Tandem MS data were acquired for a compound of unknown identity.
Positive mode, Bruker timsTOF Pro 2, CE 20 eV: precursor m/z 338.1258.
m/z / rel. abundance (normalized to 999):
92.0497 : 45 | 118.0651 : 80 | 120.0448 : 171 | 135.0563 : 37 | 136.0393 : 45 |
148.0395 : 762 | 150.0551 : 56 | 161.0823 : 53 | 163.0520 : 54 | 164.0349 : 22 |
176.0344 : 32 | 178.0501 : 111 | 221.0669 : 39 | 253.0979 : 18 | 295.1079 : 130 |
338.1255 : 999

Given [M+H]+, one obtains M = 338.1258 - 1.0073 = 337.1185 Da.
10 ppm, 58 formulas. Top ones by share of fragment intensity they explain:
C14H16FN5O4 -0.3 ppm, 100%
C17H15N5O3 +3.1 ppm, 100%
C12H16ClN9O +5.6 ppm, 100%
C11H16N9O2P +6.1 ppm, 100%
Result: C17H15N5O3 (+3.1 ppm, RDBE 13). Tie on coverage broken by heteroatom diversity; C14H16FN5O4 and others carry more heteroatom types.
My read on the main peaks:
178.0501 C9H8NO3+, loss of C8H8N4
161.0823 C8H9N4+, loss of C9H7NO3
150.0551 C8H8NO2+, loss of C9H8N4O
148.0395 C8H6NO2+, loss of C9H10N4O
136.0393 C7H6NO2+, loss of C10H10N4O
120.0448 C7H6NO+, loss of C10H10N4O2
118.0651 C8H8N+, loss of C9H8N4O3
Parts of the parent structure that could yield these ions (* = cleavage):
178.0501 *CC(=O)Nc1ccc2c(c1)OCO2
161.0823 *n1nnc(-c2ccccc2C)n1
136.0393 *Nc1ccc2c(c1)OCO2
Structure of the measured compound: N-(1,3-dioxaindan-5-yl)-2-[5-(2-methylphenyl)-2H-1,2,3,4-tetrazol-2-yl]acetamide, C17H15N5O3, Cc1ccccc1-c1nnn(CC(=O)Nc2ccc3c(c2)OCO3)n1.
Remember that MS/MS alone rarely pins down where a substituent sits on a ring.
